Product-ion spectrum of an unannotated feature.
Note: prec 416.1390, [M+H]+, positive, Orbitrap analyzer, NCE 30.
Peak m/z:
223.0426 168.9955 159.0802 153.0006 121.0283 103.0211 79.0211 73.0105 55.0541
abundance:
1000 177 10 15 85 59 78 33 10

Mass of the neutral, [M+H]+ basis: 416.1390 - 1.0073 = 415.1317 Da
For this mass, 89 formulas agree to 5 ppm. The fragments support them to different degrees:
C11H23ClFN9O3S 0.0 ppm, 99%
C19H21N5O4S +0.7 ppm, 100%
C17H23F2N5OS2 +1.2 ppm, 93%
C13H27Cl2N7O2S -1.6 ppm, 92%
C16H22FN5O5S -2.0 ppm, 100%
Rather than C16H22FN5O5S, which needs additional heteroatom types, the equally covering C19H21N5O4S is selected (+0.7 ppm, RDBE 12).
Consistent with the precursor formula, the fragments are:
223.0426 C11H11O3S+, loss of C8H11N5O
168.9955 C7H5O3S+, loss of C12H17N5O
103.0211 C4H7OS+, loss of C15H15N5O3
79.0211 C2H7OS+, loss of C17H15N5O3
73.0105 C3H5S+, loss of C16H17N5O4
Suggested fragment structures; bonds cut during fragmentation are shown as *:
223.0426 *C(=O)c1ccc(S(=O)(=O)CC2CC2)cc1
168.9955 *C(=O)c1ccc(S(*)(=O)=O)cc1
The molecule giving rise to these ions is N#Cc1c(N2CCOCC2)n[nH]c1NC(=O)c1ccc(S(=O)(=O)CC2CC2)cc1 (C19H21N5O4S).
